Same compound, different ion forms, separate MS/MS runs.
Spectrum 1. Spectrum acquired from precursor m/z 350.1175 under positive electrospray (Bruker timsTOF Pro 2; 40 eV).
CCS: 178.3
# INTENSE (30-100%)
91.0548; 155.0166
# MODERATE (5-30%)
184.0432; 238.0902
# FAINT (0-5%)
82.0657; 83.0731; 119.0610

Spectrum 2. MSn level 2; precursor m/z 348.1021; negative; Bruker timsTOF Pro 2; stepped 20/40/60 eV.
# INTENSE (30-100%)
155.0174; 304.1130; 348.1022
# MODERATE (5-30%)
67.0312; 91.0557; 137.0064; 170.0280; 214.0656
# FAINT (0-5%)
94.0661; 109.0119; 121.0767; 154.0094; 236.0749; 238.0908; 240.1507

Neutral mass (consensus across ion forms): 349.1102 from 350.1175 as [M+H]+; 349.1094 from 348.1021 as [M-H]-
FORMULA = C16H19N3O4S
FRAGMENTS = from the [M+H]+ precursor, 238.0902 C12H16NO2S+; 184.0432 C8H10NO2S+; 155.0166 C7H7O2S+; 91.0548 C7H7+; 82.0657 C5H8N+
SMILES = Cc1ccccc1S(=O)(=O)N1CCCC(n2cc(C(=O)O)cn2)C1
